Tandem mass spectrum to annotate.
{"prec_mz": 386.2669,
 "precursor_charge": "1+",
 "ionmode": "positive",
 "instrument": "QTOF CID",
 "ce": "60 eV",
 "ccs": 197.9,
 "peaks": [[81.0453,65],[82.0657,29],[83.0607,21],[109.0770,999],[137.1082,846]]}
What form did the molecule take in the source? [M+H]+
What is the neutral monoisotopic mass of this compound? 385.2590
Precursor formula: C20H32N7O+
Neutral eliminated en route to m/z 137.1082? C12H19N5O
Give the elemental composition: C20H31N7O
How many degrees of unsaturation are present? 9
Detected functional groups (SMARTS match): amide, secondary amine, aniline nitrogen, pyrrolidine, pyrazole, pyrimidine
Which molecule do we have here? 4-[(3R)-3-{[(1,5-diethyl-1H-pyrazol-4-yl)methyl]amino}pyrrolidin-1-yl]-N,5,6-trimethylpyrimidine-2-carboxamide
Any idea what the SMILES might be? CCc1c(CNC2CCN(c3nc(C(=O)NC)nc(C)c3C)C2)cnn1CC
